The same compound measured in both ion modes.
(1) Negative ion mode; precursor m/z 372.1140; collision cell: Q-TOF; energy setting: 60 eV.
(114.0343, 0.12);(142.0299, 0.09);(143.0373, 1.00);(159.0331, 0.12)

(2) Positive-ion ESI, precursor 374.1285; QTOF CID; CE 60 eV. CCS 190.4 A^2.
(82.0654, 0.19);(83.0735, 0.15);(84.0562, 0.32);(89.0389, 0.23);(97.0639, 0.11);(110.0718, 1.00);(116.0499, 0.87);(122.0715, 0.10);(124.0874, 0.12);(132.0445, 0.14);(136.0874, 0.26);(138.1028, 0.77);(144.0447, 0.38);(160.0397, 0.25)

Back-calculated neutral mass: 373.1213 from 372.1140 as [M-H]-, 373.1212 from 374.1285 as [M+H]+.
Identify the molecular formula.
C17H19N5O3S
Assign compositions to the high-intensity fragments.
from the [M+H]+ precursor, 144.0447 C9H6NO+; 138.1028 C7H12N3+; 116.0499 C8H6N+; 110.0718 C5H8N3+; 84.0562 C3H6N3+
Structure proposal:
Cn1cnnc1C1CCCN(S(=O)(=O)c2ccc3[nH]c(=O)ccc3c2)C1
Q: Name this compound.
6-{[3-(4-methyl-4H-1,2,4-triazol-3-yl)piperidin-1-yl]sulfonyl}-1,2-dihydroquinolin-2-one
